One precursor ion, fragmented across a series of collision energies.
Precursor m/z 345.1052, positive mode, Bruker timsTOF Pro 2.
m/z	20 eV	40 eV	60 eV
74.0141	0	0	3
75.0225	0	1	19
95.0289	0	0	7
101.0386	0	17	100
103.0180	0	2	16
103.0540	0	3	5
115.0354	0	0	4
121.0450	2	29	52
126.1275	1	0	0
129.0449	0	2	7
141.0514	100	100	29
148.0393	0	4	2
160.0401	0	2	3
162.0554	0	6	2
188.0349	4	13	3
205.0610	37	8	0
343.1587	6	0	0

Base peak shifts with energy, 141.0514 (C8H7F2+) first, then 101.0386 (C8H5+) at the top of the ramp.
ADDUCT: [M+H]+
FORMULA: C18H14F2N2O3
NAME: N-[1-(2,4-difluorophenyl)ethyl]-2-methyl-1,3-dioxo-2,3-dihydro-1H-isoindole-5-carboxamide
SMILES: CC(NC(=O)c1ccc2c(c1)C(=O)N(C)C2=O)c1ccc(F)cc1F
